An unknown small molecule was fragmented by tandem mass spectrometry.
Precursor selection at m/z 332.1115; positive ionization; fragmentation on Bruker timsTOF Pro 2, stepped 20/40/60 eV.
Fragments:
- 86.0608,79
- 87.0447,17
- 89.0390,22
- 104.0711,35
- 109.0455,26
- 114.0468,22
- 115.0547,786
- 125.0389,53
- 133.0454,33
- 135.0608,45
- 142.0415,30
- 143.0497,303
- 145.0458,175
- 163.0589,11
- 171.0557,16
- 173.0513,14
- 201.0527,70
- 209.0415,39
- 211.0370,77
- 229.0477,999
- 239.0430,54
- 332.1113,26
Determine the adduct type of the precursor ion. [M+H]+. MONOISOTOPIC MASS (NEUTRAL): 331.1031. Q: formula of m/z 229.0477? C11H8F3O2+. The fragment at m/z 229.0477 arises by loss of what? C4H9NO2. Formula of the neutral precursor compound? C15H16F3NO4. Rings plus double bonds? 7. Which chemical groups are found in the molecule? carboxylic acid, amide, benzene ring, trifluoromethyl. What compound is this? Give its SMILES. O=C(O)CCCNC(=O)C1CC1c1ccccc1OC(F)(F)F.
